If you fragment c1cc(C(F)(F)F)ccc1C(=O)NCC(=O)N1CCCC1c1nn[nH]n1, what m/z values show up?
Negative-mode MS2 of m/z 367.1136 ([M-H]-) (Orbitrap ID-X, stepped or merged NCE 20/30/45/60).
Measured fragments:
41.9980	6	CNO-
42.0093	24
99.0192	3	C3H3N2O2-
110.0718	7	C5H8N3-
138.0779	76	C5H8N5-
144.0250	7
145.0263	36	C5HN6-
151.0509	3	C7H7N2O2-
155.0308	3
164.0310	3	C9H4F2N-
184.0371	35	C9H5F3N-
202.0475	3
228.0271	32
270.0736	3	C13H11F3NO2-
297.0850	21	C14H12F3N2O2-
324.0956	8
367.1132	100	C15H14F3N6O2-
